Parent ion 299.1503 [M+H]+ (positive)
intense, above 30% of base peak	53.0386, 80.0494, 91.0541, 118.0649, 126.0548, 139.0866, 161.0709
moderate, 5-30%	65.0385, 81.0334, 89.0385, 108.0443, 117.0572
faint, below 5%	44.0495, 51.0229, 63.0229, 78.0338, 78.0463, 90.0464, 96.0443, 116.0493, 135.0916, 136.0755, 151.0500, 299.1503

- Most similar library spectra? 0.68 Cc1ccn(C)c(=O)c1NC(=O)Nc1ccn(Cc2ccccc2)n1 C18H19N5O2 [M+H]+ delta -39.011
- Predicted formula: C16H18N4O2
- Annotated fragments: 161.0709 C9H9N2O+; 139.0866 C7H11N2O+; 135.0916 C8H11N2+; 118.0649 C8H8N+; 117.0572 C8H7N+; 108.0443 C6H6NO+; 89.0385 C7H5+; 80.0494 C5H6N+
- Connectivity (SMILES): CN(Cc1cccc(=O)[nH]1)C(=O)Nc1cccc(C2CC2)n1
- Which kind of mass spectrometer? Orbitrap ID-X, MSn scans merged into one pseudo-MS2
- Which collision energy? stepped or merged NCE 15/20/40/60
